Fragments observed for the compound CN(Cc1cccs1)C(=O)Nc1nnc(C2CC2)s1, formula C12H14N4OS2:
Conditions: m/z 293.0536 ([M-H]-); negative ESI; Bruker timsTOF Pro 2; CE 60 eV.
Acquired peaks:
mz,intensity,formula
110.006,100,C5H4NS-
126.039,95,C6H8NS-
194.040,51,C8H8N3OS-
227.033,4,
Collision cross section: 254.4
